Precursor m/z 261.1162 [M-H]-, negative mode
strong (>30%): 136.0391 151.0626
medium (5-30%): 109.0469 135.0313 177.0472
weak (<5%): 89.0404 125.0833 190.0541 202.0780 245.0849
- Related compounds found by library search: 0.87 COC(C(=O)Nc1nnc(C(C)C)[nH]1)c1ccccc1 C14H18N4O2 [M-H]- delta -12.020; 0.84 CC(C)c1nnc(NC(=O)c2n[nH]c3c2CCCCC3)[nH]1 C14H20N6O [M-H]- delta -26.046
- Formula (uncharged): C13H15FN4O
- Ion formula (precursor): C13H14FN4O-
- Output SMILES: Cc1ccc(F)cc1C(=O)Nc1nnc(C(C)C)[nH]1
- So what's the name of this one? 5-fluoro-2-methyl-N-[5-(propan-2-yl)-4H-1,2,4-triazol-3-yl]benzamide
- Instrument: Bruker timsTOF Pro 2
- CE: 40 eV
- CCS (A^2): 162.6
